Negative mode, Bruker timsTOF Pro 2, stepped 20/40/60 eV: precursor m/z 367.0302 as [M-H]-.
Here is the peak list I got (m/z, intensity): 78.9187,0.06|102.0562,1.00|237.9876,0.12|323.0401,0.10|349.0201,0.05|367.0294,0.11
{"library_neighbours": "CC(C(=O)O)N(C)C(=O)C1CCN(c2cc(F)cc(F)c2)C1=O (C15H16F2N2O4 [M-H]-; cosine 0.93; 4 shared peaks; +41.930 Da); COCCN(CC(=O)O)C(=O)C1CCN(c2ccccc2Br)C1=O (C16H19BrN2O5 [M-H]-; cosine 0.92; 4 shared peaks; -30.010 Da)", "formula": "C15H17BrN2O4", "fragments": "349.0201 C15H14BrN2O3-; 323.0401 C14H16BrN2O2-; 237.9876 C10H9BrNO-; 102.0562 C4H8NO2-; 78.9187 Br-", "neutral_losses": "H2O (water) to 349.0201, CO2 (carbon dioxide) to 323.0401", "smiles": "c1ccc(Br)cc1N1CCC(C(=O)N(C)C(C)C(=O)O)C1=O", "name": "2-{1-[1-(3-bromophenyl)-2-oxopyrrolidin-3-yl]-N-methylformamido}propanoic acid"}
